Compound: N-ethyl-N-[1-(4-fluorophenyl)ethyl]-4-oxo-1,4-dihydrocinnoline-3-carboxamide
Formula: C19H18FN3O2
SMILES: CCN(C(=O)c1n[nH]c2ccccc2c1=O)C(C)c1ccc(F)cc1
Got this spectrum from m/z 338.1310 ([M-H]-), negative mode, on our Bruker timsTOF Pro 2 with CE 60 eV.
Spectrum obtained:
[90.0347,3]
[115.0304,32] [C7H3N2-]
[116.0382,34] [C7H4N2-]
[117.0459,12] [C7H5N2-]
[145.0409,100] [C8H5N2O-]
[170.0352,2] [C9H4N3O-]
[171.0540,5]
[200.0472,13] [C10H6N3O2-]
[214.0632,5] [C11H8N3O2-]
[251.0613,6]
CCS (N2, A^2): 180.6
